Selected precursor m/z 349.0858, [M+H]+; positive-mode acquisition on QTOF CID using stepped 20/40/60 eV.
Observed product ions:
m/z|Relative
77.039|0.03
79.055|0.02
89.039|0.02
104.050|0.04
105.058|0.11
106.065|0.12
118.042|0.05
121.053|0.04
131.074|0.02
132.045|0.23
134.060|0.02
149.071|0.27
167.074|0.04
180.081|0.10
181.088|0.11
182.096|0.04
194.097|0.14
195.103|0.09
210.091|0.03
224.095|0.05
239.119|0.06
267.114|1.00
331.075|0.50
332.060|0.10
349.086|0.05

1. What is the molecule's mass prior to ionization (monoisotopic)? 348.0780
2. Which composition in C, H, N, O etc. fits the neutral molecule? C16H16N2O5S
3. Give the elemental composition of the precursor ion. C16H17N2O5S+
4. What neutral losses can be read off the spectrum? H2O (water) to 331.075
5. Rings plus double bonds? 10
6. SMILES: c1cc(S(=O)(=O)N(C)c2ccc(C(N)=O)cc2)cc(C)c1C(=O)O
